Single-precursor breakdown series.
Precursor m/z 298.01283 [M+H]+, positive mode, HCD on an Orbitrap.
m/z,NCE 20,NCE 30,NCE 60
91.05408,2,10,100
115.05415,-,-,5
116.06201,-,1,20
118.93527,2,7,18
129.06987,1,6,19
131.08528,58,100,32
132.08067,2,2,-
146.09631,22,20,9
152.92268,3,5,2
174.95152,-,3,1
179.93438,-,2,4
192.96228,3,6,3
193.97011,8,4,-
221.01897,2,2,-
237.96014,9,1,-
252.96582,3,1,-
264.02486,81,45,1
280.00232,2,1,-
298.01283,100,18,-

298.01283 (C13H13ClNOS2+) dominates at low energy and 91.05408 (C7H7+) at high energy.
fragments	146.09631 C10H12N+, 131.08528 C10H11+, 129.06987 C10H9+, 116.06201 C9H8+, 91.05408 C7H7+
formula	C13H12ClNOS2
smiles	CC1c2ccccc2CCN1c1ssc(=O)c1Cl
